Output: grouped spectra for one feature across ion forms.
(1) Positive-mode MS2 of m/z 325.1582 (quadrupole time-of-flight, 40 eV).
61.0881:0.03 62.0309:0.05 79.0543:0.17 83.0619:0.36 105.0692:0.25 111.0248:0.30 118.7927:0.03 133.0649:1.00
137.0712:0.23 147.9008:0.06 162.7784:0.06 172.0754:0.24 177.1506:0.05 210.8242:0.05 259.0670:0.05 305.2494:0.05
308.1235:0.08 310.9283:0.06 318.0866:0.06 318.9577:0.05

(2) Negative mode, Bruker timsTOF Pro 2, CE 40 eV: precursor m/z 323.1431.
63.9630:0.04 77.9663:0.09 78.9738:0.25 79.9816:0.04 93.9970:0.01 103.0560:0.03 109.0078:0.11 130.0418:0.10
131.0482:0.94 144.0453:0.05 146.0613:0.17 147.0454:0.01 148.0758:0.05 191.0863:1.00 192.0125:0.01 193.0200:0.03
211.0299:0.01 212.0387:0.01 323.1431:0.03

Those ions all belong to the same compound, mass 324.1509 from 325.1582 as [M+H]+; 324.1504 from 323.1431 as [M-H]-.
1. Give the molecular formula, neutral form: C16H24N2O3S
2. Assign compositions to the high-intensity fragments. from the [M-H]- precursor, 146.0613 C9H8NO-; 131.0482 C9H7O-; 130.0418 C9H6O-; 109.0078 CH5N2O2S-; 78.9738 HNO2S-
3. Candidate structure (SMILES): CN(C1CCCCC1)S(=O)(=O)NC1CCc2c(O)cccc21
